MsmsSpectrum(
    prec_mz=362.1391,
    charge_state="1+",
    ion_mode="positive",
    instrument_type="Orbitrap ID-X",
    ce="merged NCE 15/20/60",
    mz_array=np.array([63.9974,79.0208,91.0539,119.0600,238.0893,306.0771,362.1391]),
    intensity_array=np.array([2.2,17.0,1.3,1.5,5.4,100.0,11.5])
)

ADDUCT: [M+Na]+
NEUTRAL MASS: 339.1504
FORMULA: C17H25NO4S
PRECURSOR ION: C17H25NNaO4S+
FRAGMENTS: 306.0771 C13H17NNaO4S+, 238.0893 C12H16NO2S+
RDBE: 6
SMILES: C=CC(C)C(NS(=O)(=O)c1ccc(C)cc1)C(=O)OC(C)(C)C
